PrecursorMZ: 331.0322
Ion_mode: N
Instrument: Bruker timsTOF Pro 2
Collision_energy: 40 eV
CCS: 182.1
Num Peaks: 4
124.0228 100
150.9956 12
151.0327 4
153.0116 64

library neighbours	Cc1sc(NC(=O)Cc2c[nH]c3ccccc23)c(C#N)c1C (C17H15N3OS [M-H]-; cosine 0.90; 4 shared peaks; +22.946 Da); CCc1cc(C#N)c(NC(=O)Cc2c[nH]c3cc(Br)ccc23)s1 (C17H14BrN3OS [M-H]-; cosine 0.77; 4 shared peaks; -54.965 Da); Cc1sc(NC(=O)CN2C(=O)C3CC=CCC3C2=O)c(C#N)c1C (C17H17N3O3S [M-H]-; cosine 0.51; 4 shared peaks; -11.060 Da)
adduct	[M-H]-
formula	C16H13ClN2O2S
precursor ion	C16H12ClN2O2S-
smiles	Cc1sc(NC(=O)C2Cc3cc(Cl)ccc3O2)c(C#N)c1C
